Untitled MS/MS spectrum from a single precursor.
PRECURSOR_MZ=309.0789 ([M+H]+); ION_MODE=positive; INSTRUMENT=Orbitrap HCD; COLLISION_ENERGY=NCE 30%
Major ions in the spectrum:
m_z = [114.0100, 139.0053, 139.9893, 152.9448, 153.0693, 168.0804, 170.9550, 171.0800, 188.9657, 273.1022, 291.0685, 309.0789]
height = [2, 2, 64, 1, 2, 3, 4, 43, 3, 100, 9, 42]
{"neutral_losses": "H2O (water) to 291.0685, ClH (hydrogen chloride) to 273.1022", "formula": "C18H13ClN2O", "groups": "amide; benzene ring; pyridine; aryl chloride", "smiles": "O=C(Nc1ccc2c3c(cccc13)CC2)c1cccnc1Cl", "name": "2-chloro-N-(1,2-dihydroacenaphthylen-5-yl)pyridine-3-carboxamide"}
